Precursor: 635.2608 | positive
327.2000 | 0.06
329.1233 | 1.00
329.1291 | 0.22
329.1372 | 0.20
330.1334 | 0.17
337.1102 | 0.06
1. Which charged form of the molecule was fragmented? [2M+Na]+
2. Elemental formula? C19H18N2O2
3. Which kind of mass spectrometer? Bruker timsTOF Pro 2
4. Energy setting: 20/40/60 eV combined
5. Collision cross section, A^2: 249.5
